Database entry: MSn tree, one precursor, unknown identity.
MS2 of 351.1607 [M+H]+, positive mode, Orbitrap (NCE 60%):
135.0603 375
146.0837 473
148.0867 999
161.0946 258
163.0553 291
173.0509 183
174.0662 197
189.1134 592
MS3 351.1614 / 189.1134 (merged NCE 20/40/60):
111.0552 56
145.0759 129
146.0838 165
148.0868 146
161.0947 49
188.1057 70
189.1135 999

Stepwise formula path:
C20H20FN4O+, minus C10H7FO gives C10H13N4+
Formula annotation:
C20H19FN4O
In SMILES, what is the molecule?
Cc1cc(C)n(-c2ccc(NC(=O)C3CC3c3ccc(F)cc3)cn2)n1
